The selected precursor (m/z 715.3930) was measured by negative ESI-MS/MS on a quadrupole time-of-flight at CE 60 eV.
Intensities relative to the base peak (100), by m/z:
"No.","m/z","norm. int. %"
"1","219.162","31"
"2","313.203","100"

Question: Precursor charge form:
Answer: [2M-H]-
Question: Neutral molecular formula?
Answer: C19H26N4O3
Question: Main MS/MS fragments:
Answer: 313.203 C18H25N4O-; 219.162 C12H19N4-
Question: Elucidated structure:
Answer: CC(C)c1n[nH]c(C2CN(C(=O)C3(C(=O)O)CC=CC3)CC2C2CC2)n1
